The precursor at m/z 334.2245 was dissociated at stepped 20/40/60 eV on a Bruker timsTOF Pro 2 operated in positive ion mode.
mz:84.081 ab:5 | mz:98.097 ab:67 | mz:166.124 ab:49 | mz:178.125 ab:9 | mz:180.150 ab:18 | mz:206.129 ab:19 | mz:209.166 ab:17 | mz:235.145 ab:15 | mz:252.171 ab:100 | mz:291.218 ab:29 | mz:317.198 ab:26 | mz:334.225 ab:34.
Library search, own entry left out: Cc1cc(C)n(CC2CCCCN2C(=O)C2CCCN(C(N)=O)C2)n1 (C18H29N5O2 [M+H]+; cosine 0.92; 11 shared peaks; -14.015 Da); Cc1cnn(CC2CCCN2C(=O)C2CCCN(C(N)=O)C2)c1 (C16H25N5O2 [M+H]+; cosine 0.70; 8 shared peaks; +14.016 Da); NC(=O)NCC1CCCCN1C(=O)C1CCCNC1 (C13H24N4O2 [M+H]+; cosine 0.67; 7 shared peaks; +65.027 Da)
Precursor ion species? [M+H]+
Neutral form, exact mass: 333.2165
Which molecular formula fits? C17H27N5O2
Number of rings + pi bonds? 7
Notes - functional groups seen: amide, urea, piperidine, pyrazole
Predicted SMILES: Cc1cnn(CC2CCCCN2C(=O)C2CCCN(C(N)=O)C2)c1
